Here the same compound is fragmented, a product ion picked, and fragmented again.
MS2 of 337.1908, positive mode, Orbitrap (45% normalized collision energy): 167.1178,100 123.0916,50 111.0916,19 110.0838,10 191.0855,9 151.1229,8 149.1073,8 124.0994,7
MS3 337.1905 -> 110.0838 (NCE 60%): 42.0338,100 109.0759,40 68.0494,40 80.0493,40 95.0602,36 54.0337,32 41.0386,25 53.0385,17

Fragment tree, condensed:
C21H25N2O2+ -(C15H15O2)-> C6H10N2+
1. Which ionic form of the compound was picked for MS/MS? [M+H]+
2. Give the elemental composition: C21H24N2O2
3. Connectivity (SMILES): Cc1nn(CC(O)COc2ccc(-c3ccccc3)cc2)c(C)c1C
